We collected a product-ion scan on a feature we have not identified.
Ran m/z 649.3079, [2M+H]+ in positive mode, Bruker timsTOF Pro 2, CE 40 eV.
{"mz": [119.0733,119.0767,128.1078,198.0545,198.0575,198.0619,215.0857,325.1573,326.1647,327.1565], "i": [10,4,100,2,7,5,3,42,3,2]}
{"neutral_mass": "324.1508", "formula": "C16H24N2O3S", "rdbe": "6", "groups": "amide; aniline nitrogen; sulfonamide; benzene ring", "smiles": "CC(NC(=O)CC(C)C1CC1)c1ccccc1NS(C)(=O)=O", "name": "3-cyclopropyl-N-[1-(2-methanesulfonamidophenyl)ethyl]butanamide"}
